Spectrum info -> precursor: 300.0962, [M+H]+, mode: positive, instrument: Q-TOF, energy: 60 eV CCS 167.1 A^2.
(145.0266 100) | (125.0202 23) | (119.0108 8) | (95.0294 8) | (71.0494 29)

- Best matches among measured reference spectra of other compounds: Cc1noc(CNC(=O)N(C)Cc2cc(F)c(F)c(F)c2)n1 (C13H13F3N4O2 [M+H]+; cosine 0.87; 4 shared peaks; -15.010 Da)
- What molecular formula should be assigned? C13H12F3N3O2
- m/z 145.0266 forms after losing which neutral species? C6H9N3O2
- Annotation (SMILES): Fc1c(F)cc(CNc2nnc(C3CCCO3)o2)cc1F
